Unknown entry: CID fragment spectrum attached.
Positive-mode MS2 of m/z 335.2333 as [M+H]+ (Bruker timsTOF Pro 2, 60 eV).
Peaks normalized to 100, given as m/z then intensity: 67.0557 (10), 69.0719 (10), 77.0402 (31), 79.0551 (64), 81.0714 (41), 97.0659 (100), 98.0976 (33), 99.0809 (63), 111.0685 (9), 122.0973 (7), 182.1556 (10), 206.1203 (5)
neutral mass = 334.2256
precursor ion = C19H31N2O3+
formula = C19H30N2O3
groups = methoxy, tertiary amine, aniline nitrogen, benzene ring, piperidine
smiles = COc1cc(NC2CCN(CC3CCOCC3)CC2)cc(OC)c1
name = N-(3,5-dimethoxyphenyl)-1-[(oxan-4-yl)methyl]piperidin-4-amine
